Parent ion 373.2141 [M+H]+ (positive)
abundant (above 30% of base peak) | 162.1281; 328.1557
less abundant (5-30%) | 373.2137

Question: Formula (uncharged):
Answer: C22H24N6
Question: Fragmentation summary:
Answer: 328.1557 C20H18N5+; 162.1281 C11H16N+
Question: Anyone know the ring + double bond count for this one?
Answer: 14
Question: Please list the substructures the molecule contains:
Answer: tertiary amine, benzene ring, pyrimidine
Question: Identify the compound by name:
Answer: N-[1-(dimethylamino)-1-phenylpropan-2-yl]-5-phenyl-[1,2,4]triazolo[1,5-a]pyrimidin-7-amine
Question: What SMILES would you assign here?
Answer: CC(Nc1cc(-c2ccccc2)nc2ncnn12)C(c1ccccc1)N(C)C
Question: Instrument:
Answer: Bruker timsTOF Pro 2
Question: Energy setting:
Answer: 20 eV
Question: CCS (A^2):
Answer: 195.5
